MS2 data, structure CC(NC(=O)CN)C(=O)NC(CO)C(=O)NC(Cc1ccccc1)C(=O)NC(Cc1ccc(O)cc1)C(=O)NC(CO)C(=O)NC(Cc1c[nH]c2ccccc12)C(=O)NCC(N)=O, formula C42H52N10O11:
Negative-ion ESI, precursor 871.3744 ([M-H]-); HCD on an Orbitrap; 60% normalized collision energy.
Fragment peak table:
strong (>30%): 73.041 [C2H5N2O-] 95.025 99.020 [C3H3N2O2-] 113.036 119.050 126.067 [C5H8N3O-] 130.062 144.078 146.062 156.042 169.073 183.088 187.083 201.100 [C7H13N4O3-] 203.084 242.093 [C13H12N3O2-] 260.104 300.998
medium (5-30%): 111.020 112.052
